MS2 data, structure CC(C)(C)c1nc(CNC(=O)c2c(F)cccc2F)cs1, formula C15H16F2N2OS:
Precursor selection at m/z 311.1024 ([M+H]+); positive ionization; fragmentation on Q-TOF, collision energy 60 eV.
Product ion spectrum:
70.995 = 83
72.991 = 5
85.010 = 4
98.006 = 100 <C4H4NS+>
100.002 = 5
112.022 = 13
113.020 = 33 <C6H3F2+>
141.015 = 53 <C7H3F2O+>
154.069 = 4 <C8H12NS+>
